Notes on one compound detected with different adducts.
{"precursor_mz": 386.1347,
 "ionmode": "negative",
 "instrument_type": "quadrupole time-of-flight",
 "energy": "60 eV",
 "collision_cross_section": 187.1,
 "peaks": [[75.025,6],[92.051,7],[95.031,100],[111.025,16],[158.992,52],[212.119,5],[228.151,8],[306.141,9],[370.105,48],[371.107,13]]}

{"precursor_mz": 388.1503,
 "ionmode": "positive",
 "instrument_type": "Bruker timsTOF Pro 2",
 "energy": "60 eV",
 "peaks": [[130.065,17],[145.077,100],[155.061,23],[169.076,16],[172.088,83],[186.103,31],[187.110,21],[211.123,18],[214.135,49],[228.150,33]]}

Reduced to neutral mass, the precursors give 387.1420 from 386.1347 as [M-H]-, 387.1430 from 388.1503 as [M+H]+.
{"formula": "C20H22FN3O2S", "fragments": "from the [M+H]+ precursor, 228.150 C14H18N3+, 211.123 C14H15N2+, 155.061 C10H7N2+", "smiles": "Cc1c(C(C)(C)C)nn(-c2ccccc2)c1NS(=O)(=O)c1cccc(F)c1", "name": "N-(3-tert-butyl-4-methyl-1-phenyl-1H-pyrazol-5-yl)-3-fluorobenzene-1-sulfonamide"}
